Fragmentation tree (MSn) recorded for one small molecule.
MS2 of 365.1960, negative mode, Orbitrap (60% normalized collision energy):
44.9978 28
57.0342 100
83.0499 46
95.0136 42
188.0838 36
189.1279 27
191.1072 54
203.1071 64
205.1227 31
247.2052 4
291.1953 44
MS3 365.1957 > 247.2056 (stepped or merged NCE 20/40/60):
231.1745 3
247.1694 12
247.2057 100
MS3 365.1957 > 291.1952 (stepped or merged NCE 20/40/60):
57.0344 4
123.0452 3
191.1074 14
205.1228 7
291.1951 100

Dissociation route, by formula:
C20H29O6- -(C3H2O5)-> C17H27O-
C20H29O6- -(C2H2O3)-> C18H27O3-
Which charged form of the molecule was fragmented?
[M-H]-
From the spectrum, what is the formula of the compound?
C20H30O6
Structure, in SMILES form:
CC1CCC2(C)C(CC(O)C(O)C23CO3)C1(C)CCC1=CC(=O)OC1O
